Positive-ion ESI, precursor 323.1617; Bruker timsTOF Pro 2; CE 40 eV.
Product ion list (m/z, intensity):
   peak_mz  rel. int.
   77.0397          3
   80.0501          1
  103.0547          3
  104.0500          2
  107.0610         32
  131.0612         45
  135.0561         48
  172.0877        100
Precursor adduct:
[M+H]+
Uncharged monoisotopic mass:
322.1542
Any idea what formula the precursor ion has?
C17H19N6O+
Can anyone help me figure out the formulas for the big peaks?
172.0877 C10H10N3+, 135.0561 C7H7N2O+, 107.0610 C6H7N2+, 77.0397 C6H5+
Calculated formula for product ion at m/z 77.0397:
C6H5+
Which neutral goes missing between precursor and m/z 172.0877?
C7H9N3O
What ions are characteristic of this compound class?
77.0397 = phenyl
What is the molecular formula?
C17H18N6O
Double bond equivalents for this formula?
12
Substructure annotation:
amide, benzene ring, pyrimidine
Write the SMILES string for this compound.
Cc1nc(C(NC(=O)CCc2ccncn2)c2ccccc2)n[nH]1
